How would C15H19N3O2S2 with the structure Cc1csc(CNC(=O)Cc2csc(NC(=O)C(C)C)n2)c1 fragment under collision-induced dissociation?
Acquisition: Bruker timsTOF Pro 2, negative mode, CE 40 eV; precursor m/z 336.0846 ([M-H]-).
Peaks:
103.0226	14
111.0565	100
113.0174	56
156.0485	2
183.0601	55
